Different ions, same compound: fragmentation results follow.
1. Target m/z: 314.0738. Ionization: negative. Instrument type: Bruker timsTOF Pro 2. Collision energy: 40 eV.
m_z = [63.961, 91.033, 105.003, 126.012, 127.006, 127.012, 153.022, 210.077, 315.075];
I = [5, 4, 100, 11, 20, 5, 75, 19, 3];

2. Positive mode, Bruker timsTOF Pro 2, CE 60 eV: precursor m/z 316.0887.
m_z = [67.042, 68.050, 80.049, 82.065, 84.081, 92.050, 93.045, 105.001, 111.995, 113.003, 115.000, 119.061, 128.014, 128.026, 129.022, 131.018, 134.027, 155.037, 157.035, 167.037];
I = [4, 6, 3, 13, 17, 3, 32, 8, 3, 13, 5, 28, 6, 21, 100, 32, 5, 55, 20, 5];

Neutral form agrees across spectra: 315.0811 from 314.0738 as [M-H]-; 315.0814 from 316.0887 as [M+H]+.
Formula: C13H18ClN3O2S
Fragments: from the [M-H]- precursor, 153.022 C7H6ClN2-; 127.006 C5H4ClN2-; 126.012 C6H5ClN-; 105.003 C3H5O2S-; 63.961 O2S-
Name: 3-chloro-N-[1-(cyclopropanesulfonyl)piperidin-4-yl]pyridin-4-amine
Smiles: O=S(=O)(C1CC1)N1CCC(Nc2ccncc2Cl)CC1
